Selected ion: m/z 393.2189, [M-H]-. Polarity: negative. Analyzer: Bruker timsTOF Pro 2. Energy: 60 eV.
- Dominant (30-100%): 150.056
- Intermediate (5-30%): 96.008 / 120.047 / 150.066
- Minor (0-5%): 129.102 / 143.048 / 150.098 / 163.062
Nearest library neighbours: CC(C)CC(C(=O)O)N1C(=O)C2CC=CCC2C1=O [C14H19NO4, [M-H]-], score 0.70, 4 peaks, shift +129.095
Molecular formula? C24H30N2O3
Which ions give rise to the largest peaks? 163.062 C9H9NO2-; 150.066 C9H10O2-; 150.056 C8H8NO2-; 129.102 C6H13N2O-; 96.008 C4H2NO2-
Proposed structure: CC(C)CC(C(=O)NC1CCCc2ccccc21)N1C(=O)C2CC=CCC2C1=O
